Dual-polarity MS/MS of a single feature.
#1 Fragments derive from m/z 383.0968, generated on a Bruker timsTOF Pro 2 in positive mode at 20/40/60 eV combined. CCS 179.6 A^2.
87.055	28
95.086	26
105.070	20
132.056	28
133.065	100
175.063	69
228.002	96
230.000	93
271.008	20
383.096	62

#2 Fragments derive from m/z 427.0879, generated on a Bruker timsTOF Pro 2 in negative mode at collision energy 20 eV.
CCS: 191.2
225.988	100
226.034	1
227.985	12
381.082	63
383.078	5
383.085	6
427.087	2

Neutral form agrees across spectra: 382.0895 from 383.0968 as [M+H]+; 382.0897 from 427.0879 as [M+HCOO]-.
Question: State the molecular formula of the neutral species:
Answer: C17H23BrN2O3
Question: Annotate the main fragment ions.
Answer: from the [M+HCOO]- precursor, 381.082 C17H22BrN2O3-, 225.988 C9H9BrNO-
Question: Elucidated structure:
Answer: c1(Br)ccc2c(c1)OCCN(C(=O)NC1CCCC1CCO)C2
